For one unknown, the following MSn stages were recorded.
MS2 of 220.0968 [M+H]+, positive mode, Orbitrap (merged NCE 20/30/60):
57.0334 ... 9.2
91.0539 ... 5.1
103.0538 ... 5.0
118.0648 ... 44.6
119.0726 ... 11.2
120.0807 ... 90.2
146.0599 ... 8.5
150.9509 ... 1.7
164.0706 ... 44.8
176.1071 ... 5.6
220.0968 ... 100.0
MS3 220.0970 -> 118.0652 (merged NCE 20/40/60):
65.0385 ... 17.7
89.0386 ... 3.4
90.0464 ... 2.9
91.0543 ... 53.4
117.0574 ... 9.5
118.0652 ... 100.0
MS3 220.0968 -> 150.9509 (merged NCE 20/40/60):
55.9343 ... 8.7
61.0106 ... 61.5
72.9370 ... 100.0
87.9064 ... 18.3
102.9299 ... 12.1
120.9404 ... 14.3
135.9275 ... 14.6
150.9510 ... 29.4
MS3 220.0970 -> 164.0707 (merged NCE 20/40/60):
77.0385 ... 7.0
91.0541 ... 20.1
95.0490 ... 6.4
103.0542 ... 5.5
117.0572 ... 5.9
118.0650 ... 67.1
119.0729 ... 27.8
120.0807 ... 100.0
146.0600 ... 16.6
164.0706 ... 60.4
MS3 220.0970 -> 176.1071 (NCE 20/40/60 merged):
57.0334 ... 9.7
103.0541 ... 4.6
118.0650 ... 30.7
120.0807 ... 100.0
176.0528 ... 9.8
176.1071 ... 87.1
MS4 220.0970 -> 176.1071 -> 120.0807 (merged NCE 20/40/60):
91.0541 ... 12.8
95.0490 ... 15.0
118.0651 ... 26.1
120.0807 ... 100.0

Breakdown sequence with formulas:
C12H14NO3+ -(C4H6O3)-> C8H8N+
C12H14NO3+ -(C3H4O)-> C9H10NO2+
C12H14NO3+ -(CO2)-> C11H14NO+ -(C3H4O)-> C8H10N+
{"formula": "C12H13NO3", "smiles": "CCC(=O)N1CCc2cc(C(=O)O)ccc21"}
